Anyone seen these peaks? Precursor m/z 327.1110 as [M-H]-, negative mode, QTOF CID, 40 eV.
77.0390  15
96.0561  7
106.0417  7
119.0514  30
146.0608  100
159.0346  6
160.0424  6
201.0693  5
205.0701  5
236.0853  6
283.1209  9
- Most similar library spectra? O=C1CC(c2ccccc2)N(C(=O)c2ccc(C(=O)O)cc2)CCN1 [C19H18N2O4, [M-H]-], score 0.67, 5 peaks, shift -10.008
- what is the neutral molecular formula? C16H16N4O4
- Peak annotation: 283.1209 C15H15N4O2-; 236.0853 C14H10N3O-; 160.0424 C9H6NO2-; 159.0346 C9H5NO2-; 106.0417 C5H4N3-; 96.0561 C4H6N3-; 77.0390 C6H5-
- Can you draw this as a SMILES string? Cn1cc(N2CCC(NC(=O)c3ccc(C(=O)O)cc3)C2=O)cn1
